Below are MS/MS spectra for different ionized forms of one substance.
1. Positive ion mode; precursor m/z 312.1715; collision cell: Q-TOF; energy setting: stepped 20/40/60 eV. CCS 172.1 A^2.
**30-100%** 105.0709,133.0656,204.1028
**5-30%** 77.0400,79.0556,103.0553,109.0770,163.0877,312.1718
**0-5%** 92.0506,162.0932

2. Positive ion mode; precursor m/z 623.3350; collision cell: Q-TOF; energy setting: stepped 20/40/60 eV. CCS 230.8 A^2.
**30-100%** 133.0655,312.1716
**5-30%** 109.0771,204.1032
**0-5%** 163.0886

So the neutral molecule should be 311.1642 from 312.1715 as [M+H]+; 311.1639 from 623.3350 as [2M+H]+.
Give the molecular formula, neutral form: C18H21N3O2
Major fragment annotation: from the [M+H]+ precursor, 204.1028 C12H14NO2+, 133.0656 C9H9O+, 109.0770 C6H9N2+, 105.0709 C8H9+, 103.0553 C8H7+
Any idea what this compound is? 3-[(3,5-dimethylphenyl)formamido]-N-[(pyridin-3-yl)methyl]propanamide
2D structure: Cc1cc(C)cc(C(=O)NCCC(=O)NCc2cccnc2)c1
